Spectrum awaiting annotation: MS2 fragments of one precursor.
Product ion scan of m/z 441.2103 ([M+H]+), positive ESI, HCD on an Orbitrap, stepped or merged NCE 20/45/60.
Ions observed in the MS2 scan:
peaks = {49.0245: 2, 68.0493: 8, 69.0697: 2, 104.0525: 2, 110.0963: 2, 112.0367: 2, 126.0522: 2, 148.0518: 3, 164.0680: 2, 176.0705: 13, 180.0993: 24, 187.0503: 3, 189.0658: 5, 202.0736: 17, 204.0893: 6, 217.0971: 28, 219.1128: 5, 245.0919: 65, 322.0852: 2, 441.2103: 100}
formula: C21H27F3N4O3
smiles: COc1ccc(OC)c(-c2cc(C(=O)NCC3CCN(CC(F)(F)F)CC3)n(C)n2)c1
